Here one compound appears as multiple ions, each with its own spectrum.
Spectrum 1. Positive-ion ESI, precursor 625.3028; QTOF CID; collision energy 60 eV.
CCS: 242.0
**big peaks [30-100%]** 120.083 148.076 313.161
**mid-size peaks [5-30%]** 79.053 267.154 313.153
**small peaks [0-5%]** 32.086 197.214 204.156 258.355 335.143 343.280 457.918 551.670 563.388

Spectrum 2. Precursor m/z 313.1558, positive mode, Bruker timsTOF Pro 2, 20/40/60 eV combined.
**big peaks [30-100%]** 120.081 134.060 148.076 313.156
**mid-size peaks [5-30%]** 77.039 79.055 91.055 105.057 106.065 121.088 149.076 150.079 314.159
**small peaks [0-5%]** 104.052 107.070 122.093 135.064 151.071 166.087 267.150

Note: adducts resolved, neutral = 312.1478 from 625.3028 as [2M+H]+, 312.1485 from 313.1558 as [M+H]+.
{"formula": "C18H20N2O3", "fragments": "from the [2M+H]+ precursor, 313.153 C18H21N2O3+, 148.076 C9H10NO+, 120.083 C8H10N+, 79.053 C6H7+", "smiles": "CN(C)c1cccc(C(=O)NC(Cc2ccccc2)C(=O)O)c1", "name": "(2S)-2-{[3-(dimethylamino)phenyl]formamido}-3-phenylpropanoic acid"}
